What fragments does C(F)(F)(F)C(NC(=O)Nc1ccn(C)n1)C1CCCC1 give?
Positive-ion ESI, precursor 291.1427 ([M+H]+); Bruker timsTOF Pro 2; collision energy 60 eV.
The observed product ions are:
<Mz>69.008 81.045 83.026 83.048 91.055 95.029 96.056 98.072 109.027 109.045 111.061 124.051</Mz>
<y>14 23 11 13 18 10 72 29 9 41 25 100</y>
<ann>"" "C4H5N2+" "" "" "" "" "C4H6N3+" "C4H8N3+" "C4H4F3+" "C7H6F+" "C7H8F+" "C5H6N3O+"</ann>
CCS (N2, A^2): 167.2
